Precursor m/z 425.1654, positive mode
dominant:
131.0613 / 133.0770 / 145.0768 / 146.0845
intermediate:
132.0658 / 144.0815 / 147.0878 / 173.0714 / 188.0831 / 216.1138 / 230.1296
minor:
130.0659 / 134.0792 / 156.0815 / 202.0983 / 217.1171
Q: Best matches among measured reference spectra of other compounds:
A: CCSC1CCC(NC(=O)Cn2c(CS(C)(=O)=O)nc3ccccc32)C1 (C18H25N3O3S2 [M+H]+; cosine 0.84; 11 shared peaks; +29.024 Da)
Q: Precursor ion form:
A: [M+H]+
Q: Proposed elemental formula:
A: C22H24N4O3S
Q: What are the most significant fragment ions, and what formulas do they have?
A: 216.1138 C12H14N3O+; 146.0845 C9H10N2+; 145.0768 C9H9N2+; 133.0770 C8H9N2+; 131.0613 C8H7N2+
Q: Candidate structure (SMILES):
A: C(CCNC(=O)Cn1c(CS(C)(=O)=O)nc2ccccc21)n1ccc2ccccc21
Q: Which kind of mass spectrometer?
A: Bruker timsTOF Pro 2
Q: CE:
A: 60 eV
Q: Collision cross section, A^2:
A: 194.1
